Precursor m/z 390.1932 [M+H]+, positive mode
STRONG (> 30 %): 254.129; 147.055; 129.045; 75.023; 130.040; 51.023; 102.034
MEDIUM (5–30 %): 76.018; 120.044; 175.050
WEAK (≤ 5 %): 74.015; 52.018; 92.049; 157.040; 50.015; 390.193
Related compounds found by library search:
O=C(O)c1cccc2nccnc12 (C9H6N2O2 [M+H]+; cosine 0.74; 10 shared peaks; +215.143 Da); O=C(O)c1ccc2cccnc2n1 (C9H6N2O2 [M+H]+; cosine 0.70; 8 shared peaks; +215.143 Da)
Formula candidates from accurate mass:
C17H26F3N5S (-0.5 ppm), C15H28F4N3O2P (+1.0 ppm), C22H23N5O2 (+1.9 ppm), C16H25F2N5O4 (-3.9 ppm); 37 CHNOPSFCl formulas within 5 ppm
Proposed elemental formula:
C22H23N5O2
Which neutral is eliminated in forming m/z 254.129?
C7H8N2O
Rings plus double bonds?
14
Which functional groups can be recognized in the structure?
amide, benzene ring, piperidine
Give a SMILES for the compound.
O=C(c1cnc2ccccc2n1)N1CCC(COc2ccc(C3CC3)nn2)CC1
MS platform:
Orbitrap ID-X, MSn scans merged into one pseudo-MS2
Which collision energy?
merged NCE 15/20/40/60
